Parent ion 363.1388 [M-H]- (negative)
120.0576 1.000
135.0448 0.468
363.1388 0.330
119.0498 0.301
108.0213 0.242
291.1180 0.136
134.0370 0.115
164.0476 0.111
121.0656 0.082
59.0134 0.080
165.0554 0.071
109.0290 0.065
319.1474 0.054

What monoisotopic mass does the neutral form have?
364.1475
Which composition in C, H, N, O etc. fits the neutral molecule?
C23H21FO3
Fragment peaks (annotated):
164.0476 C9H8O3-; 135.0448 C8H7O2-; 121.0656 C8H9O-; 120.0576 C8H8O-; 119.0498 C8H7O-
Report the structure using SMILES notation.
Cc1ccc(-c2ccc(F)cc2COc2ccc(CCC(=O)O)cc2)cc1
Which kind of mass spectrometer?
Orbitrap ID-X
CE:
30% (normalized)
